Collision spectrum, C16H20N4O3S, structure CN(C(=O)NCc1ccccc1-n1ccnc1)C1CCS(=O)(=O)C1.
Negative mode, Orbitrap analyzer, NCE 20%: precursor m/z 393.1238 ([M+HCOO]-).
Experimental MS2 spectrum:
+++ over 30%: 229.110 67.030 | ++ 5 to 30%: 44.998 | + up to 5%: 117.002
